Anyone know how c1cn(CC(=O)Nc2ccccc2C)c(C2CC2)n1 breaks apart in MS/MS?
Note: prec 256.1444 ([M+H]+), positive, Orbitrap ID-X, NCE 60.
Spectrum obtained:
High, >30% | 109.076 [C6H9N2+] / 120.080 [C8H10N+]
Mid, 5-30% | 81.044 [C4H5N2+] / 91.054 [C7H7+] / 93.070 [C7H9+] / 106.052 [C6H6N2+] / 106.065 [C7H8N+] / 107.060 [C6H7N2+] / 121.076 [C7H9N2+]
Low, <5% | 69.044 [C3H5N2+] / 79.054 [C6H7+] / 95.049 / 103.054 / 105.057 [C7H7N+] / 105.070 / 133.052 [C8H7NO+]
